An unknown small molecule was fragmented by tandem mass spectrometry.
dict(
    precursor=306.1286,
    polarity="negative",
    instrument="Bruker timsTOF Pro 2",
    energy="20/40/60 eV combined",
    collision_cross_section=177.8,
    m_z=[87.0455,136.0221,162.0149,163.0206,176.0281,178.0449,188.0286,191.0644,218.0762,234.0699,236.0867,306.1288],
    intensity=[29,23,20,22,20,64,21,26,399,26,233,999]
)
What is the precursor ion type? [M-H]-. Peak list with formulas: 236.0867 C11H14N3OS-; 218.0762 C11H12N3S-; 178.0449 C8H8N3S-. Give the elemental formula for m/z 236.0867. C11H14N3OS-. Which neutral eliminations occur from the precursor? C4H8O2 (C4H8O2) to 218.0762. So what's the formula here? C15H21N3O2S. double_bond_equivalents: 7. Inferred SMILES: CCc1cc2c(NC(C)COC3CCOC3)ncnc2s1.
